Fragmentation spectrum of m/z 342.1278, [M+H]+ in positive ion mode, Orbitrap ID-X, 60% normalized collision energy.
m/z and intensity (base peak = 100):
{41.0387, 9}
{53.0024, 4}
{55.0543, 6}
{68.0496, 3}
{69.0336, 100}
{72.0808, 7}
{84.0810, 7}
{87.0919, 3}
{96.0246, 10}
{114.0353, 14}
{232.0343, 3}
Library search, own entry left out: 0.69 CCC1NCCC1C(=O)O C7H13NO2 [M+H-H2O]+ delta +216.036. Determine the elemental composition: C15H20FN3O3S. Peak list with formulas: 96.0246 C5H3FN+; 84.0810 C5H10N+; 72.0808 C4H10N+; 69.0336 C4H5O+; 55.0543 C4H7+; 53.0024 C3HO+; 41.0387 C3H5+. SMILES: CC1(C)CN(C(=O)C2CC2)CCN1S(=O)(=O)c1cncc(F)c1.
